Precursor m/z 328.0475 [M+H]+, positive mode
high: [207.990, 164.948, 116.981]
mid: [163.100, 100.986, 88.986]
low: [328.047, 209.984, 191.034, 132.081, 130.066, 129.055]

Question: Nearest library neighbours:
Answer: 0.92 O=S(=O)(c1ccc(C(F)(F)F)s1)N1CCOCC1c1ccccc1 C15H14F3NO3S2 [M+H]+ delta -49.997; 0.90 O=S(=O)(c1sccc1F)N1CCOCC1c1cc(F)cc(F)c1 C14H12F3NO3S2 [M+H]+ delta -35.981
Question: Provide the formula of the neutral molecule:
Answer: C14H14FNO3S2
Question: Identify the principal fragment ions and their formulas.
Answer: 207.990 C6H7FNO2S2+, 164.948 C4H2FO2S2+, 132.081 C9H10N+, 100.986 C4H2FS+
Question: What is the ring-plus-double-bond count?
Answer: 8
Question: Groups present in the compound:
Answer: sulfonamide; benzene ring; morpholine; thiophene; aryl fluoride
Question: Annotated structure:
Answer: O=S(=O)(c1sccc1F)N1CCOCC1c1ccccc1
Question: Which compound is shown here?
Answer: 4-[(3-fluorothiophen-2-yl)sulfonyl]-3-phenylmorpholine
Question: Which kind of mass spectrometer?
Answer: Bruker timsTOF Pro 2
Question: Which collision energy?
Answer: 20/40/60 eV combined
Question: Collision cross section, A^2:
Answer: 158.4
